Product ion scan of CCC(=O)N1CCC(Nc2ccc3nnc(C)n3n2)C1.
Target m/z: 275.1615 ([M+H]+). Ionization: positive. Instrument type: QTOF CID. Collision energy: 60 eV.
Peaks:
INTENSE (above 30% of base peak) at m/z 150.0779 [C6H8N5+] 135.0672 [C6H7N4+] 126.0919 [C7H12NO+] 70.0660 [C4H8N+].
MODERATE (5-30%) at m/z 176.0942 [C8H10N5+] 174.0781 [C8H8N5+] 121.0637 108.0560 106.0529 [C6H6N2+] 105.0453 [C6H5N2+] 86.0611 [C4H8NO+] 81.0458 [C4H5N2+] 80.0502 [C5H6N+] 80.0380 79.0301 68.0502 [C4H6N+].
CCS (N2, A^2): 168.2
